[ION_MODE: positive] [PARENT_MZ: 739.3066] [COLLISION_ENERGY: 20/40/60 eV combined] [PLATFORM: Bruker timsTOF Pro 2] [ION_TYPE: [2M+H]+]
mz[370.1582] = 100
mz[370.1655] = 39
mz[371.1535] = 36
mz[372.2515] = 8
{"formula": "C20H20FN3O3", "precursor_ion": "C40H41F2N6O6+"}
